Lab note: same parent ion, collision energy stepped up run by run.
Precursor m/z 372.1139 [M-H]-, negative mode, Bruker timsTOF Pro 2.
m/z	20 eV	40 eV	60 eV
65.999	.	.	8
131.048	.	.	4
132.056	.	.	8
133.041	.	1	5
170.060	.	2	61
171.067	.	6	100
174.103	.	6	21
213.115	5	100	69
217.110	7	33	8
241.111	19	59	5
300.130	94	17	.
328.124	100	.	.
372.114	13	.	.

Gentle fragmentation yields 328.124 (C16H18N5OS-) as the main ion, while stronger fragmentation makes 171.067 (C9H7N4-) the main ion.
1. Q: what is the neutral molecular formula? C17H19N5O3S
2. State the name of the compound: 2-(2-{[6-methyl-1-(propan-2-yl)-1H-pyrazolo[3,4-b]pyridin-4-yl]formamido}ethyl)-1,3-thiazole-4-carboxylic acid
3. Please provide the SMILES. Cc1cc(C(=O)NCCc2nc(C(=O)O)cs2)c2cnn(C(C)C)c2n1
